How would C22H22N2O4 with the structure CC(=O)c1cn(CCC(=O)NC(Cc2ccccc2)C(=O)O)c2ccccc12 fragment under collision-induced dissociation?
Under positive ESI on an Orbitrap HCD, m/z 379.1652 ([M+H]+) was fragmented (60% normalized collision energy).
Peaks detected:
MAJOR (over 30%): 120.0806 [C8H10N+] 130.0650 [C9H8N+] 172.0759 [C11H10NO+]
MINOR (up to 5%): 43.0177 [C2H3O+] 103.0540 [C8H7+]
